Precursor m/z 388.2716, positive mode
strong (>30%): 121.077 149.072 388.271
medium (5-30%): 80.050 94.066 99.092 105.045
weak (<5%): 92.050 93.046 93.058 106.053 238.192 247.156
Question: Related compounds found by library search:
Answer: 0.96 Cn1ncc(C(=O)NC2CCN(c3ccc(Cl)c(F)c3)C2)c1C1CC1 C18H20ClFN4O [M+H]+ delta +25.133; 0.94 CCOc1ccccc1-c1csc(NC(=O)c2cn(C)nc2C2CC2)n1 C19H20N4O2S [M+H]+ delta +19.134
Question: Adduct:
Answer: [M+H]+
Question: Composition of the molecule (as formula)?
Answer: C21H33N5O2
Question: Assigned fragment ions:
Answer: 149.072 C8H9N2O+, 121.077 C7H9N2+, 99.092 C5H11N2+, 94.066 C6H8N+, 80.050 C5H6N+
Question: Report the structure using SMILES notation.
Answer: CC1CCCC(NC(=O)CN2CCN(C(=O)c3cnn(C)c3C3CC3)CC2)C1
Question: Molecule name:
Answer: 2-[4-(5-cyclopropyl-1-methyl-1H-pyrazole-4-carbonyl)piperazin-1-yl]-N-(3-methylcyclohexyl)acetamide
Question: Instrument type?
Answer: Bruker timsTOF Pro 2
Question: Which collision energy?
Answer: stepped 20/40/60 eV
Question: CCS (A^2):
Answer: 212.3
